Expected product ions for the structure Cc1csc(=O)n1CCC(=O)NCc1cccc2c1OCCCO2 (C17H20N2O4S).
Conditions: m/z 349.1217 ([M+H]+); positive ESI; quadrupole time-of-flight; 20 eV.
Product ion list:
MAJOR (> 30 %) at m/z 163.0758 [C10H11O2+].
MODERATE (5–30 %) at m/z 170.0273 [C7H8NO2S+]; 332.0952 [C17H18NO4S+]; 349.1217 [C17H21N2O4S+].
